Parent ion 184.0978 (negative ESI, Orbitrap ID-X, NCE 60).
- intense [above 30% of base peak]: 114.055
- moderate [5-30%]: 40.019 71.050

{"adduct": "[M-H]-", "formula": "C9H15NO3", "fragments": "114.055 C5H8NO2-, 71.050 C4H7O-, 40.019 C2H2N-", "groups": "carboxylic acid, amide, pyrrolidine", "smiles": "CC(C)C(=O)N1CCCC1C(=O)O", "name": "1-(2-methylpropanoyl)pyrrolidine-2-carboxylic acid"}
